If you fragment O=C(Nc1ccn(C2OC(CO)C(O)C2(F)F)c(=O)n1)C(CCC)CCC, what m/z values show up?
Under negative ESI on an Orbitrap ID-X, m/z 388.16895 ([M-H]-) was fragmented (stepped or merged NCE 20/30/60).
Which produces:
+++ over 30%:
109.02032, 345.16174 [C16H23F2N2O4-]
++ 5 to 30%:
41.99813 [CNO-], 191.11865, 222.05161 [C9H8N3O4-], 236.13989 [C12H18N3O2-], 292.16575 [C15H22N3O3-], 388.16773 [C17H24F2N3O5-]
